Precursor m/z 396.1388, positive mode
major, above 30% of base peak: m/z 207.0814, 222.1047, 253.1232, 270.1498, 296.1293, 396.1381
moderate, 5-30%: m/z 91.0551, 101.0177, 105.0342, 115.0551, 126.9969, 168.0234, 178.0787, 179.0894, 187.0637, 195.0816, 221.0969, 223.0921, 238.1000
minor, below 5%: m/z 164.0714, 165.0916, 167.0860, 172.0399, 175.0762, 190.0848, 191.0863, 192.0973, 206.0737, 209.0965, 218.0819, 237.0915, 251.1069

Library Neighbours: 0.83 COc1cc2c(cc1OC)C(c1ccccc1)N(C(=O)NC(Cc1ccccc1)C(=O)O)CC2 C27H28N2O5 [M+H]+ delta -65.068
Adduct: [M+H]+
Neutral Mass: 395.1304
Formula: C21H21N3O3S
Groups: methoxy, urea, benzene ring, thiazole
Smiles: COc1cc2c(cc1OC)C(c1ccccc1)N(C(=O)Nc1nccs1)CC2
Instrument: Bruker timsTOF Pro 2
Collision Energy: 20/40/60 eV combined
Ccs: 194.6
